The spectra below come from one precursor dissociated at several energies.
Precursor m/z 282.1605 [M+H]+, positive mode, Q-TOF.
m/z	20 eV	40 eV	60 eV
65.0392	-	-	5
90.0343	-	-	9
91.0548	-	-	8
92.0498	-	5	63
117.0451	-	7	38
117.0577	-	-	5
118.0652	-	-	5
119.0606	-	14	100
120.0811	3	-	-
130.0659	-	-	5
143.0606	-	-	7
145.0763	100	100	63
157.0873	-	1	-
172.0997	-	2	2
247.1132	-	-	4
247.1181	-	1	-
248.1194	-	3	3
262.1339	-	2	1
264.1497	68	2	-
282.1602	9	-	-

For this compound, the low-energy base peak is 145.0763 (C9H9N2+) and the high-energy base peak is 119.0606 (C7H7N2+).
Formula: C17H19N3O
Smiles: C(Nc1cc(CO)ccc1C)c1cn2c(C)cccc2n1
Name: {4-methyl-3-[({5-methylimidazo[1,2-a]pyridin-2-yl}methyl)amino]phenyl}methanol
